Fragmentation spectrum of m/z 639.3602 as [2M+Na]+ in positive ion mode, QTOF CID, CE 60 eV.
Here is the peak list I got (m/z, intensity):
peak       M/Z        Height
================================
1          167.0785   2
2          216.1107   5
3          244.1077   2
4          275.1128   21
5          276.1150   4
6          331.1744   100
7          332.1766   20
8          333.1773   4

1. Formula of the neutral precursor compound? C15H24N4O3
2. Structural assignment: Cc1cc(C(=O)NCC(=O)N2CCOCC2)nn1C(C)(C)C
